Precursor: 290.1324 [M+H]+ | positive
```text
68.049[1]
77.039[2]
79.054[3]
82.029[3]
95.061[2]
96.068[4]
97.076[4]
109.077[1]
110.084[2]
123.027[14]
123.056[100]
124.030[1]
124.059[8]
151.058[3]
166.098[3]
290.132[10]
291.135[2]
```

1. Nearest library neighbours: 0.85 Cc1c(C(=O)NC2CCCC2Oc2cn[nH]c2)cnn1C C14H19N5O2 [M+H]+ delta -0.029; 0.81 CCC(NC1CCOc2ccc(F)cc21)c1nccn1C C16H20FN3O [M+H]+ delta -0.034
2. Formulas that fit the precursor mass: C15H19N3OS (+0.8 ppm), C9H22Cl2FN5 (+5.2 ppm), C20H16FN (-5.4 ppm), C16H20NO2P (+6.8 ppm), C7H18ClF2N7O (+7.5 ppm); 25 CHNOPSFCl formulas within 10 ppm
3. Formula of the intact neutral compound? C15H19N3OS
4. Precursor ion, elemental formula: C15H20N3OS+
5. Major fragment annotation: 123.056 C6H7N2O+, 123.027 C7H7S+, 97.076 C5H9N2+
6. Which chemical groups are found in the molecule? amide; thioether; benzene ring; pyrazole
7. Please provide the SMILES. Cc1ccc(SCCNC(=O)c2cnn(C)c2C)cc1
8. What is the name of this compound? 1,5-dimethyl-N-{2-[(4-methylphenyl)sulfanyl]ethyl}-1H-pyrazole-4-carboxamide
9. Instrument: Bruker timsTOF Pro 2
10. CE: 20/40/60 eV combined
11. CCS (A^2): 169.1
